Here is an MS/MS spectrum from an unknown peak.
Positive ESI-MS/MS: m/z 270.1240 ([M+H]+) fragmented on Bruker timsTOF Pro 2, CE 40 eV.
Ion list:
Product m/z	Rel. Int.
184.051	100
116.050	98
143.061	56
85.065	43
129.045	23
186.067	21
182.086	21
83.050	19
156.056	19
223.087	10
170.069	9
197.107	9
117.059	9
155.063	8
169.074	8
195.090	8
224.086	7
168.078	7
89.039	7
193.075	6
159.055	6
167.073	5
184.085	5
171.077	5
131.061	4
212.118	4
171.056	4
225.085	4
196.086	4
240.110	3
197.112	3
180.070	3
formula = C15H15N3O2
smiles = CC1(c2nc(-c3cccc4[nH]ccc34)no2)CCOC1
